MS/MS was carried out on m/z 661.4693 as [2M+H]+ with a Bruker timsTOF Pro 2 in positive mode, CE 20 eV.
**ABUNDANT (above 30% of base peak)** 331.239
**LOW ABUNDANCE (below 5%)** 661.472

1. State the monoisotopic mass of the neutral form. 330.2307
2. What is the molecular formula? C20H30N2O2
